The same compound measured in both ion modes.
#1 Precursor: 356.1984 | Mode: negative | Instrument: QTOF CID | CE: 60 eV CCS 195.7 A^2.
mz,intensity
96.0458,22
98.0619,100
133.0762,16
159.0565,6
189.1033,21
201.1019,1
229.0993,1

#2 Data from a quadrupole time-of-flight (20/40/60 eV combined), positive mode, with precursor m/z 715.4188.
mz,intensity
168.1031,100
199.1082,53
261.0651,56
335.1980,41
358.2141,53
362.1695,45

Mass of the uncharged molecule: 357.2057 from 356.1984 as [M-H]-, 357.2058 from 715.4188 as [2M+H]+.
{"formula": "C20H27N3O3", "fragments": "from the [M-H]- precursor, 189.1033 C11H13N2O-, 159.0565 C9H7N2O-, 133.0762 C8H9N2-, 98.0619 C5H8NO-, 96.0458 C5H6NO-", "smiles": "CC(CC(=O)Nc1cccc(N2CCCCC2=O)c1)N1CCCCC1=O", "name": "3-(2-oxopiperidin-1-yl)-N-[3-(2-oxopiperidin-1-yl)phenyl]butanamide"}
